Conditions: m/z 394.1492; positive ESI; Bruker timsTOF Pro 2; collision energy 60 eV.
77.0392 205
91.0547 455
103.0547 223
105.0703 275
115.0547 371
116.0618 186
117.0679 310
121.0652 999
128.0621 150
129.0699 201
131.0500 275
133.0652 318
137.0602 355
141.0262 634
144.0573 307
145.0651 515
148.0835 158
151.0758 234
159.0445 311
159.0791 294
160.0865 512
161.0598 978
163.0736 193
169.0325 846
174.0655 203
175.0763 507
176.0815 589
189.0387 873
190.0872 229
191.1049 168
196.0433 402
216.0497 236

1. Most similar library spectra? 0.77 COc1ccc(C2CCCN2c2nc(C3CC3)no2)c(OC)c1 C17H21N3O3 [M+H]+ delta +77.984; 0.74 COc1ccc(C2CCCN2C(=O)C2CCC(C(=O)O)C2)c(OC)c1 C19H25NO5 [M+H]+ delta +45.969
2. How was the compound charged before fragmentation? [M+H]+
3. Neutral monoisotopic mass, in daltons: 393.1413
4. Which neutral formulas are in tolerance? C13H24N5O7P (+1.5 ppm), C18H18F3N5O2 (+1.7 ppm), C21H17F2N5O (+4.6 ppm); 120 CHNOPSFCl formulas within 10 ppm
5. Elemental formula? C18H18F3N5O2
6. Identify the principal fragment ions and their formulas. 189.0387 C6H4F3N4+, 169.0325 C6H3F2N4+, 161.0598 C10H9O2+, 145.0651 C10H9O+, 121.0652 C8H9O+
7. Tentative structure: COc1ccc(C2CCCN2c2ccc3nnc(C(F)(F)F)n3n2)c(OC)c1
